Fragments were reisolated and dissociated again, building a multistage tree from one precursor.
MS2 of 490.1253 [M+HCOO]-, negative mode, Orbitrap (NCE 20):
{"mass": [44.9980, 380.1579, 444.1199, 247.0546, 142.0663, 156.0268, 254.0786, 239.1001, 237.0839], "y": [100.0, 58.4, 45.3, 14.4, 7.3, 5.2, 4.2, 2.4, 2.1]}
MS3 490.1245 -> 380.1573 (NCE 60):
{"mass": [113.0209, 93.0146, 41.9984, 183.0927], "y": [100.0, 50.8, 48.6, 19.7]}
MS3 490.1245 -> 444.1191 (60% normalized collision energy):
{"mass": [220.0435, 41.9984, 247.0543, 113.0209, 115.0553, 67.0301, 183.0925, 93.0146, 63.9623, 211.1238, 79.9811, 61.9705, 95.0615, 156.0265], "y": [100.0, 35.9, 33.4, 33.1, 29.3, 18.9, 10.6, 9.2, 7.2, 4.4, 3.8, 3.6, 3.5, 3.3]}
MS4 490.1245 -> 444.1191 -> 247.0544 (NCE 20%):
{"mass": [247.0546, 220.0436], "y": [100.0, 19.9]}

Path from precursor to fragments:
C23H22F2N3O5S- -(CH2O4S)-> C22H20F2N3O-
C23H22F2N3O5S- -(CH2O2)-> C22H20F2N3O3S- -(C10H9F2NO)-> C12H11N2O2S-
{"formula": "C22H21F2N3O3S", "name": "(3,5-DIFLUOROPHENYL)[4-(4-METHYL-1,1-DIOXIDO-5-PHENYL-3-ISOTHIAZOLYL)-1,4-DIAZEPAN-1-YL]METHANONE", "smiles": "CC1=C(c2ccccc2)S(=O)(=O)N=C1N1CCCN(C(=O)c2cc(F)cc(F)c2)CC1"}
